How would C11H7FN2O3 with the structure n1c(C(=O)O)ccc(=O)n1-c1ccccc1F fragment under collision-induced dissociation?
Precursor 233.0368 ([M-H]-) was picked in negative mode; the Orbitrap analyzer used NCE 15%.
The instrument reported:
strong (>30%): 189.0462 [C10H6FN2O-] 169.0400 [C10H5N2O-]
medium (5-30%): 118.0293
weak (<5%): 52.0188
